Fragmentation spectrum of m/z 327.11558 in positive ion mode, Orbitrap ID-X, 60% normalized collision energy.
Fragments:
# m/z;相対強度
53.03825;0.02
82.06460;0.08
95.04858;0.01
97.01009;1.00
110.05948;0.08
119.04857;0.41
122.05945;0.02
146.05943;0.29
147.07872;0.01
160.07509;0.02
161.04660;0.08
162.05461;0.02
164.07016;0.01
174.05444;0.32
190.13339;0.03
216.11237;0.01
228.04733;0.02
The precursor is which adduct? [M+H]+. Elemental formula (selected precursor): C18H19N2O2S+. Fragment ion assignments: 174.05444 C10H8NO2+; 161.04660 C9H7NO2+; 146.05943 C9H8NO+; 97.01009 C5H5S+; 82.06460 C5H8N+. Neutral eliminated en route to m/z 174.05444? C8H11NS. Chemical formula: C18H18N2O2S. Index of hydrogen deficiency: 11. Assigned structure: COc1ccc2cc(C(=O)N(Cc3ccsc3)C3CC3)[nH]c2c1.
